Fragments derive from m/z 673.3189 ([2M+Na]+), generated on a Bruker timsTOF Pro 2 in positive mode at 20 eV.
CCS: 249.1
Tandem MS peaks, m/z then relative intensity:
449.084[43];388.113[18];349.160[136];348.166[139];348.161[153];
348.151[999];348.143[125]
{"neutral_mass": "325.1651", "formula": "C16H19N7O"}
